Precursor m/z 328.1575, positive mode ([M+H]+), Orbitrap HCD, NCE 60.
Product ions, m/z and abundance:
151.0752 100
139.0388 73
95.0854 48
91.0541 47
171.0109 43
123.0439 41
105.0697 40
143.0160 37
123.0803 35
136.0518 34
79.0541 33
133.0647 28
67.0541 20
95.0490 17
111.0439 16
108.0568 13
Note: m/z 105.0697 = C8H9+
Interpret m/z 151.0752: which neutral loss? C7H15NO2S
Empirical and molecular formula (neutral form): C16H25NO4S
How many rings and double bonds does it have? 5
Can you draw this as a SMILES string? CCOc1cc(S(=O)(=O)NC2CCCC2)c(OCC)cc1C
Identify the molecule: N-cyclopentyl-2,5-diethoxy-4-methylbenzenesulfonamide
